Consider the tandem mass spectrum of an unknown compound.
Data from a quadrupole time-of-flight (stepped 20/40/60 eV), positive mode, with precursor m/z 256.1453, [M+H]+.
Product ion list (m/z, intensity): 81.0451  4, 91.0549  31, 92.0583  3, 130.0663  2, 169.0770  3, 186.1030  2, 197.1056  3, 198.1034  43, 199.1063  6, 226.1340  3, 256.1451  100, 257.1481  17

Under [M+H]+, neutral M equals 256.1453 - 1.0073 = 255.1380 Da.
12 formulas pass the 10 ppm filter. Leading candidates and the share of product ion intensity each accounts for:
C13H22NO2P -3.1 ppm, 71%
C15H17N3O +3.4 ppm, 78%
C8H14FN9 +9.4 ppm, 75%
Candidates C15H17N3O and C8H14FN9 share identical fragment coverage; final call C15H17N3O (+3.4 ppm, RDBE 9).
Working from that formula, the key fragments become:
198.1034 C12H12N3+, loss of C3H6O
169.0770 C11H9N2+, loss of C4H9NO
91.0549 C7H7+, loss of C8H11N3O; benzyl/tropylium
81.0451 C4H5N2+, loss of C11H13NO
Fragment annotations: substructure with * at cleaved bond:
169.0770 *c1ccnc(Cc2ccccc2)n1
91.0549 *Cc1ccccc1
81.0451 *c1ccnc(*)n1
Conclusion: [1-(2-benzylpyrimidin-4-yl)azetidin-3-yl]methanol, C15H17N3O, OCC1CN(c2ccnc(Cc3ccccc3)n2)C1.
